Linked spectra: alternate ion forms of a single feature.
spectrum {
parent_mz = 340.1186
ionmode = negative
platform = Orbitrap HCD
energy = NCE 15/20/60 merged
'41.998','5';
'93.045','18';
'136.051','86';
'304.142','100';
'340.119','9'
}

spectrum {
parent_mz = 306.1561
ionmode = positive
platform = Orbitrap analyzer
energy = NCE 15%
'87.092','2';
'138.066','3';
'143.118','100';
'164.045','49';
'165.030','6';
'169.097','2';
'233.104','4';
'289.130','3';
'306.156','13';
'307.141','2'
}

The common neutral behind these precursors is 305.1492 from 340.1186 as [M+Cl]-, 305.1488 from 306.1561 as [M+H]+.
Formula: C14H19N5O3
Fragments: from the [M+Cl]- precursor, 304.142 C14H18N5O3-, 136.051 C6H6N3O-, 93.045 C5H5N2-, 41.998 CNO-
Smiles: CCC(=O)N1CCC(NC(=O)Nc2ccc(C(N)=O)nc2)C1
Name: 5-{[(1-propanoylpyrrolidin-3-yl)carbamoyl]amino}pyridine-2-carboxamide
